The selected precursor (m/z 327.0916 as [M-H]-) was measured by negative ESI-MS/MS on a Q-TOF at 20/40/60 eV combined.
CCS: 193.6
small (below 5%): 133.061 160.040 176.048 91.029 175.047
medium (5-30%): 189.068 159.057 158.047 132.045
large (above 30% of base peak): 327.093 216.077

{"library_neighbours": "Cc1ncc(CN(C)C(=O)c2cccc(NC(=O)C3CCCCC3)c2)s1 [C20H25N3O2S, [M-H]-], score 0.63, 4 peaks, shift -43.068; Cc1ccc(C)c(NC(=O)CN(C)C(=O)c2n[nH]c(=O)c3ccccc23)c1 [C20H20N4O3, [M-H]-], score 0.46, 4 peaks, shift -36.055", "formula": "C15H18ClFN2O3", "fragments": "159.057 C6H8FN2O2-; 132.045 C8H6NO-", "smiles": "CCOc1c(Cl)cccc1CC(=O)N1CC(F)CC1C(N)=O"}
